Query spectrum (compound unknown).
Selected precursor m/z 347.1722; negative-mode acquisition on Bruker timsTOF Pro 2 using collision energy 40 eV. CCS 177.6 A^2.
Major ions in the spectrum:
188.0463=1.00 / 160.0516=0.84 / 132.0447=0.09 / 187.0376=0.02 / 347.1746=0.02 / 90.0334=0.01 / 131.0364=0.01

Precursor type [M-H]-; M(neutral) = 347.1722 + 1.0073 = 348.1795 Da.
Accurate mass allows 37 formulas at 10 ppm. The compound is C17H24N4O4 (-0.8 ppm, 8 rings plus double bonds).
What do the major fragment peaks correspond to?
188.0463 C9H6N3O2-, loss of C8H17NO2
160.0516 C8H6N3O-, loss of C9H17NO3
Assign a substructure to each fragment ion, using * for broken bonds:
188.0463 *C(=O)Cc1c(C)[nH]c2ccnn2c1=O
160.0516 *Cc1c(C)[nH]c2ccnn2c1=O
We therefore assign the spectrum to COCC1CN(C(=O)Cc2c(C)[nH]c3ccnn3c2=O)CC(C)(C)O1, a compound of formula C17H24N4O4.
